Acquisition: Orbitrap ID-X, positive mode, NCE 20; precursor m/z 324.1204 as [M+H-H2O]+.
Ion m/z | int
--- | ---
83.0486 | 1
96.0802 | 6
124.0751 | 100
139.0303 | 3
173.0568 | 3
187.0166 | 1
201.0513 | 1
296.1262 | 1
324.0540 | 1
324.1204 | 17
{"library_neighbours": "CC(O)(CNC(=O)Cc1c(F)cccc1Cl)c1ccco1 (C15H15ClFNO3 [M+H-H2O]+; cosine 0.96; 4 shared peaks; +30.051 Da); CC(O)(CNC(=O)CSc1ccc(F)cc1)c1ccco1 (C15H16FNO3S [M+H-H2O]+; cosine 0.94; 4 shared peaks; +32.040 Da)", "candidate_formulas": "C17H18F3NO3 (-0.6 ppm), C13H24ClNO7 (-1.3 ppm), C12H24FN3O3S2 (-1.8 ppm), C9H21Cl2N9O (-2.7 ppm), C14H28ClNO2S2 (-3.8 ppm); 33 CHNOPSFCl formulas within 5 ppm", "formula": "C17H18F3NO3", "fragments": "124.0751 C7H10NO+, 96.0802 C6H10N+", "smiles": "CC(O)(CNC(=O)CCc1ccc(C(F)(F)F)cc1)c1ccco1"}
